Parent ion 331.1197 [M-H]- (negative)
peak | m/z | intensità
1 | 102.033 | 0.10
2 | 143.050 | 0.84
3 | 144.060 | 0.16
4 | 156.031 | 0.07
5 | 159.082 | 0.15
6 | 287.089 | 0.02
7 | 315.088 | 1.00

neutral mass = 332.1273
candidate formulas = C11H20N6O4S (+0.9 ppm), C19H16N4O2 (-1.1 ppm), C11H18ClFN8O (-1.9 ppm), C9H23ClFN6O2P (-6.9 ppm); 64 CHNOPSFCl formulas within 10 ppm
formula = C19H16N4O2
smiles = CC(C)c1ccc(-c2nn3c(=O)[nH]c4ccccc4c3nc2=O)cc1
name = 3-[4-(propan-2-yl)phenyl]-2H,6H,7H-[1,2,4]triazino[2,3-c]quinazoline-2,6-dione
instrument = Bruker timsTOF Pro 2
collision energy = 60 eV
ccs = 184.0
